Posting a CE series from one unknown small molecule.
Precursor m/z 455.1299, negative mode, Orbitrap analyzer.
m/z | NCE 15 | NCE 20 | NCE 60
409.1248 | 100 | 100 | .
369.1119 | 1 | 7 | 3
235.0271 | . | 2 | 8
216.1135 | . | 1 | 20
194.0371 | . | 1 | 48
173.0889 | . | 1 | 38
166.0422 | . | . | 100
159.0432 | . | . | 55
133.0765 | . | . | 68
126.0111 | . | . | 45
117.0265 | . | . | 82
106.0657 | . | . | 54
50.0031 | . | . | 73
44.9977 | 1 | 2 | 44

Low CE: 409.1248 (C19H20ClF2N4O2-) most intense. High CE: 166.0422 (C7H5FN3O-) most intense.
{"adduct": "[M+HCOO]-", "formula": "C19H21ClF2N4O2", "smiles": "CC(C)Cn1ncc(C(=O)NC2CCN(c3ccc(Cl)cc3)C2=O)c1C(F)F"}
